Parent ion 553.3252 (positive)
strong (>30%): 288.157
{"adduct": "[2M+Na]+", "formula": "C15H23NO3", "precursor_ion": "C30H46N2NaO6+", "instrument": "Bruker timsTOF Pro 2", "collision_energy": "20 eV", "ccs": "239.6"}
